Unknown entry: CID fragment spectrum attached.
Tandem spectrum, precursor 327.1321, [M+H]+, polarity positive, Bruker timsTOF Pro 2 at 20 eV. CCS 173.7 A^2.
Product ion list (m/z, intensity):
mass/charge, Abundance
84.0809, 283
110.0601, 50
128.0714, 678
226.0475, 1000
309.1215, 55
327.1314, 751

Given [M+H]+, one obtains M = 327.1321 - 1.0073 = 326.1248 Da.
formula_candidates=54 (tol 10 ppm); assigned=C16H17F3N2O2; error=+1.9 ppm; rdbe=8
Sub-formulas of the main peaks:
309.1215 C16H16F3N2O+, loss of water (H2O)
226.0475 C11H7F3NO+, loss of C5H11NO
128.0714 C6H10NO2+, loss of C10H8F3N
110.0601 C6H8NO+, loss of C10H10F3NO
84.0809 C5H10N+, loss of C11H8F3NO2; tetrahydropyridinium (piperidine type)
Fragment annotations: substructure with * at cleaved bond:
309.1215 *C1CCCN(C(=O)c2cc3cc(C(F)(F)F)ccc3n2C)C1
226.0475 *C(=O)c1cc2cc(C(F)(F)F)ccc2n1C
128.0714 *C(=O)N1CCCC(O)C1
110.0601 *C(=O)N1CCCC(*)C1
Here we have 1-[1-methyl-5-(trifluoromethyl)-1H-indole-2-carbonyl]piperidin-3-ol, C16H17F3N2O2, whose SMILES is Cn1c(C(=O)N2CCCC(O)C2)cc2cc(C(F)(F)F)ccc21.
